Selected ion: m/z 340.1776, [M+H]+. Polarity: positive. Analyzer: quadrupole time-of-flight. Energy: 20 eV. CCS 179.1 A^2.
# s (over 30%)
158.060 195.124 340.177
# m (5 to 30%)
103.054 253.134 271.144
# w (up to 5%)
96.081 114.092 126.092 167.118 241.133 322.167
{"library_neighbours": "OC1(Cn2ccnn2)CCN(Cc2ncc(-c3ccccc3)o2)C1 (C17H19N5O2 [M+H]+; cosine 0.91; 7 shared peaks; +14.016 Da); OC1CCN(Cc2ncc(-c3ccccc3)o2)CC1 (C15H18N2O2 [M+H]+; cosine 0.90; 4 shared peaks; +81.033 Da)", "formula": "C18H21N5O2", "fragments": "271.144 C16H19N2O2+, 253.134 C16H17N2O+, 195.124 C9H15N4O+, 158.060 C10H8NO+", "smiles": "OC1(Cn2ccnn2)CCCN(Cc2ncc(-c3ccccc3)o2)C1", "name": "1-[(5-phenyl-1,3-oxazol-2-yl)methyl]-3-[(1H-1,2,3-triazol-1-yl)methyl]piperidin-3-ol"}
